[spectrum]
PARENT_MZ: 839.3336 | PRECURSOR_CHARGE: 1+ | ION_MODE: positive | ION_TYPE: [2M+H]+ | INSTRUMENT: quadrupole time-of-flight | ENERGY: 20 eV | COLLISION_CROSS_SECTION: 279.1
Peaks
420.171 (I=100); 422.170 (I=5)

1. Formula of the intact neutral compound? C19H25N5O4S
2. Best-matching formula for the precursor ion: C38H51N10O8S2+
